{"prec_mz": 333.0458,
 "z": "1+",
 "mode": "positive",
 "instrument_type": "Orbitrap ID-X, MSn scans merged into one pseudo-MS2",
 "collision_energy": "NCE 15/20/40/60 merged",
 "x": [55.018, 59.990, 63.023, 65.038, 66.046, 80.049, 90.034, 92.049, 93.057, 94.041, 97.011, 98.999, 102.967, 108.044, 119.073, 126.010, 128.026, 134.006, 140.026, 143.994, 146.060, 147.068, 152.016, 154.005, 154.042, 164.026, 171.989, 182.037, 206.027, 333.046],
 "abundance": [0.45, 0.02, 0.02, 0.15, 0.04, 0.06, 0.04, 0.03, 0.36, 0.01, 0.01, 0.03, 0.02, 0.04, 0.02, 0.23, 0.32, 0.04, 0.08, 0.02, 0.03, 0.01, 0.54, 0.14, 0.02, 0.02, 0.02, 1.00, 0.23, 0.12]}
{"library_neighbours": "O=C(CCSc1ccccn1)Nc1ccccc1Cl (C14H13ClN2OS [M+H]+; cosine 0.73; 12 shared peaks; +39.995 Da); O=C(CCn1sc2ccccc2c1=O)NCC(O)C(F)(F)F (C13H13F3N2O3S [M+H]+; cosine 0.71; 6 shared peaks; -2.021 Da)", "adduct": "[M+H]+", "candidate_formulas": "C16H13ClN2O2S (-0.3 ppm), C9H12F4N4OS2 (-1.0 ppm), C11H13ClF4N2OS (+3.6 ppm), C11H8ClF3N6O (-4.5 ppm), C10H15Cl2F5O2 (+4.8 ppm); 52 CHNOPSFCl formulas within 5 ppm", "formula": "C16H13ClN2O2S", "smiles": "O=C(CCSc1nc2ccccc2o1)Nc1ccccc1Cl"}
